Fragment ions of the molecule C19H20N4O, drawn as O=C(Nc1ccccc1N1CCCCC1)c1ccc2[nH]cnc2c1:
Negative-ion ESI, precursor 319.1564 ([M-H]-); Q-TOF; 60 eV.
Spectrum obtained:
Abundant (over 30%):
117.046 [C7H5N2-]; 116.038 [C7H4N2-]
Less abundant (5 to 30%):
115.031 [C7H3N2-]
Low abundance (up to 5%):
233.081; 142.041 [C8H4N3-]
Collision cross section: 182.0
